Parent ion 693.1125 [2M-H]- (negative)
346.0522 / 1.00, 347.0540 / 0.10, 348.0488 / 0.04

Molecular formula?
C14H18ClNO5S
Which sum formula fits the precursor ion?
C28H35Cl2N2O10S2-
Which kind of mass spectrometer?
Bruker timsTOF Pro 2
Collision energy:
20 eV
Collision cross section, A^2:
246.7
